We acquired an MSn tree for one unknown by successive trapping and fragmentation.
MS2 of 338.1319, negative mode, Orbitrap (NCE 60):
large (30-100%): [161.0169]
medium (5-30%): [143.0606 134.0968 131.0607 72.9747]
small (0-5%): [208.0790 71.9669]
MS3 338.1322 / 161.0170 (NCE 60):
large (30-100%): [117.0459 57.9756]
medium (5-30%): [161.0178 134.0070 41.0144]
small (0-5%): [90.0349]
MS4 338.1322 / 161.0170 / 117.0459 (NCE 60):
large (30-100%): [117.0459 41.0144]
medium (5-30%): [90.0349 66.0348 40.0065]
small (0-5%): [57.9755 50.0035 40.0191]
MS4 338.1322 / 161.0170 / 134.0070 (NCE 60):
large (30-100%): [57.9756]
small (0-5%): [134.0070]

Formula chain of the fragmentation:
C19H20N3OS-, minus C11H15NO gives C8H5N2S-, minus CS gives C7H5N2-
C19H20N3OS-, minus C11H15NO gives C8H5N2S-, minus CHN gives C7H4NS-
adduct	[M-H]-
formula	C19H21N3OS
smiles	Cc1cc(C)c(NC(=O)CSCc2nc3ccccc3[nH]2)c(C)c1
